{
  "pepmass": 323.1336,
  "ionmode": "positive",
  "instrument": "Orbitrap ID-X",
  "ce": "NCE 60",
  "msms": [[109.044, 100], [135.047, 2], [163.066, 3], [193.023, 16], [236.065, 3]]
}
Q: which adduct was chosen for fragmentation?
[M+H]+
So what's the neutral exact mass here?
322.1264
Molecular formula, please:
C15H19FN4OS
Major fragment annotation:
236.065 C11H11FN3S+; 193.023 C9H6FN2S+; 109.044 C7H6F+
Loss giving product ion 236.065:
C4H9NO
Substructure-indicative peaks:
109.044 = fluorobenzyl
Putative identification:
2-({5-[(4-fluorophenyl)methyl]-1,3,4-thiadiazol-2-yl}(methyl)amino)-N-(propan-2-yl)acetamide
Molecular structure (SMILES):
CC(C)NC(=O)CN(C)c1nnc(Cc2ccc(F)cc2)s1
